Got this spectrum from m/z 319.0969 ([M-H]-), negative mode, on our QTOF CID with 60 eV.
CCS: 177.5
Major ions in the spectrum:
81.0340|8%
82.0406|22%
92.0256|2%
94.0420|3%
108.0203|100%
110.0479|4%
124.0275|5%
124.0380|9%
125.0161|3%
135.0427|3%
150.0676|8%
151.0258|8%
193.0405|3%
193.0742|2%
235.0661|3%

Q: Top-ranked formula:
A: C15H17ClN4O2
Q: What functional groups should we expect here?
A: amide, benzene ring, pyrazole, aryl chloride
Q: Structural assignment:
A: CC(C)(Cc1ccc(Cl)cc1)C(=O)Nc1cc(C(N)=O)n[nH]1
